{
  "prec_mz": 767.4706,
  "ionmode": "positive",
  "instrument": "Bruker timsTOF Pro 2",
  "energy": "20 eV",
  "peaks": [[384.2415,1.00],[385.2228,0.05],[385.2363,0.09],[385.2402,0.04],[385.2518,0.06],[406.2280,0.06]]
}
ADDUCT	[2M+H]+
FORMULA	C21H29N5O2
RDBE	10
